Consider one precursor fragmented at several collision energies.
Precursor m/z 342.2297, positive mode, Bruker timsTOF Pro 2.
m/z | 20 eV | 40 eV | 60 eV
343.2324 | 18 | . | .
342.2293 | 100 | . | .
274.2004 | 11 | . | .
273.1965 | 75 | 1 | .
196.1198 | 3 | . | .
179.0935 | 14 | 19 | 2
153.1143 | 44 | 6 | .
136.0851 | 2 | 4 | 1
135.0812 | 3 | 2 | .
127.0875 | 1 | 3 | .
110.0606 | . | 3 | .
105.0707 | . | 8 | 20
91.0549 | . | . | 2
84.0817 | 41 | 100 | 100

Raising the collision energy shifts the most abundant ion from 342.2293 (C19H28N5O+) to 84.0817 (C5H10N+).
Q: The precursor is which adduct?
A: [M+H]+
Q: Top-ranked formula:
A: C19H27N5O
Q: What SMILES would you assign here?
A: Cc1ccc(C(C)(C)CNC(=O)N2CCCC(n3cncn3)C2)cc1
Q: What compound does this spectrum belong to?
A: N-[2-methyl-2-(4-methylphenyl)propyl]-3-(1H-1,2,4-triazol-1-yl)piperidine-1-carboxamide
